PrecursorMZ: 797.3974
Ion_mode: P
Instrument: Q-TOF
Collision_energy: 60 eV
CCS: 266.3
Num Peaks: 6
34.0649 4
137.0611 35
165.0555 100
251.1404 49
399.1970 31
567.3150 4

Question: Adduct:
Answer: [2M+H]+
Question: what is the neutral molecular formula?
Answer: C21H26N4O4
Question: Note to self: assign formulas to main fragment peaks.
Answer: 251.1404 C13H19N2O3+, 165.0555 C9H9O3+, 137.0611 C8H9O2+
Question: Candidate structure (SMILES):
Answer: N1(C(=O)c2ccc(OC)c(OC)c2)CCN(C(=O)C2CCc3[nH]ncc3C2)CC1
